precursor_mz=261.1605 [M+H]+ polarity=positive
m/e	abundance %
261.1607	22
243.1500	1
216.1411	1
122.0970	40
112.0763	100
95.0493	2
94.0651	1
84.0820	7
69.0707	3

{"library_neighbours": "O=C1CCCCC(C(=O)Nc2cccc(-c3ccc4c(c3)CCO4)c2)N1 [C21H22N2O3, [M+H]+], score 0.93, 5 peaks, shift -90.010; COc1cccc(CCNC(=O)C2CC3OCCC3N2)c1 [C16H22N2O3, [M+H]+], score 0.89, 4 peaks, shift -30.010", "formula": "C15H20N2O2", "precursor_ion": "C15H21N2O2+", "rdbe": "7", "smiles": "Cc1ccc(NC(=O)C2CCCCC(=O)N2)c(C)c1", "instrument": "Bruker timsTOF Pro 2", "collision_energy": "20 eV"}
